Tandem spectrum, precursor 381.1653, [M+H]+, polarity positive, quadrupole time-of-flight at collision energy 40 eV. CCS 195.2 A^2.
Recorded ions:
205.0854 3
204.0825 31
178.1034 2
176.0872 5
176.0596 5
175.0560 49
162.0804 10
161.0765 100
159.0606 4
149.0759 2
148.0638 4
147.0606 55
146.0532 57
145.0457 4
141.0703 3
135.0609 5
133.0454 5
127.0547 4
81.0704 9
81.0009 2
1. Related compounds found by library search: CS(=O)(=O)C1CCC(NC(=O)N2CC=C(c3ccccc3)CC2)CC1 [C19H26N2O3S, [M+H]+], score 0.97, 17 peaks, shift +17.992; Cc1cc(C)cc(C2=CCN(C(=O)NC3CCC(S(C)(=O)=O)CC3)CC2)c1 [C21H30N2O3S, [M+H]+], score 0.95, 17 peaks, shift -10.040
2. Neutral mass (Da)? 380.1570
3. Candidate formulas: C16H26F2N2O4S (-0.3 ppm), C19H22F6O (+1.4 ppm), C19H25FN2O3S (+2.7 ppm), C12H26ClN8O2P (-6.5 ppm), C15H28N2O7S (-9.7 ppm); 104 CHNOPSFCl formulas within 10 ppm
4. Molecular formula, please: C19H25FN2O3S
5. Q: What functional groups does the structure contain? sulfone, urea, benzene ring, aryl fluoride
6. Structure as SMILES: CS(=O)(=O)C1CCC(NC(=O)N2CC=C(c3ccc(F)cc3)CC2)CC1
